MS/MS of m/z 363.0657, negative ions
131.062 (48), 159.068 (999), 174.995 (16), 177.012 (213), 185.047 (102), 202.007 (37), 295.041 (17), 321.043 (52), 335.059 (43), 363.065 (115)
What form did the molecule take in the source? [M-H]-. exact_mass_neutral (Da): 364.0727. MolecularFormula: C19H13ClN4O2. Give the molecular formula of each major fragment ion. 185.047 C9H5N4O-; 177.012 C10H6ClO-; 159.068 C8H7N4-. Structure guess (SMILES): c1cccc2c(O)c(C(=O)Nc3cccc(-c4nnc[nH]4)c3)cc(Cl)c12. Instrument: Bruker timsTOF Pro 2. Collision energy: 40 eV. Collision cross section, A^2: 184.7.
